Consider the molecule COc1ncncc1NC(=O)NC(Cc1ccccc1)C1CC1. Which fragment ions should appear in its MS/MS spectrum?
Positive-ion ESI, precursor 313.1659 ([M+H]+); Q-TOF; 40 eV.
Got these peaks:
30-100%: 126.0666 [C5H8N3O+],152.0458 [C6H6N3O2+]
5-30%: 111.0192,91.0547 [C7H7+],99.0557,98.0717 [C4H8N3+]
0-5%: 85.0405,71.0611
